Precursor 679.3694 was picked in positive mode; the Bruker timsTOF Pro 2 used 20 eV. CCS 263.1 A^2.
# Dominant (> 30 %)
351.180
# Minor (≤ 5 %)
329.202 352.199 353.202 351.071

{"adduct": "[2M+Na]+", "formula": "C18H24N4O2", "precursor_ion": "C36H48N8NaO4+", "fragments": "351.180 C18H24N4NaO2+"}
